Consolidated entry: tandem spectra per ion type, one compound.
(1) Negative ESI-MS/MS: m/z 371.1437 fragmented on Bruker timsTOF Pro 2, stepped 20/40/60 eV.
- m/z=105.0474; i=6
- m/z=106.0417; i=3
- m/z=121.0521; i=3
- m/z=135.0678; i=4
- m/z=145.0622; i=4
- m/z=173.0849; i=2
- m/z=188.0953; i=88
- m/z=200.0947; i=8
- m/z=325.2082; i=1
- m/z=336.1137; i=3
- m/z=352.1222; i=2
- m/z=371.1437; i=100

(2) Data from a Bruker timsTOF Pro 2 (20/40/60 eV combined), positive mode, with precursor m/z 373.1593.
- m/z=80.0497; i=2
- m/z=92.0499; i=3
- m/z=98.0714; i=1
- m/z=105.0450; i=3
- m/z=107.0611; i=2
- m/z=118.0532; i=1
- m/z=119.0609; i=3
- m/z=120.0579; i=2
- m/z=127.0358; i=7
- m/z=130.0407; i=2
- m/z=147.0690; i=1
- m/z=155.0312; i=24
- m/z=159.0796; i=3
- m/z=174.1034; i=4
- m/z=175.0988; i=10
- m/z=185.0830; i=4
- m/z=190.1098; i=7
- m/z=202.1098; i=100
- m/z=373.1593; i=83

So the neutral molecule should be 372.1510 from 371.1437 as [M-H]-, 372.1520 from 373.1593 as [M+H]+.
What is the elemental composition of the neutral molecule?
C18H18F2N6O
Identify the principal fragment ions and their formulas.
from the [M+H]+ precursor, 155.0312 C8H5F2O+; 127.0358 C7H5F2+
Best-matching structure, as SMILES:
CCc1nnc(C2CN(C(=O)c3cc(C)c(F)cc3F)Cc3c[nH]nc32)[nH]1
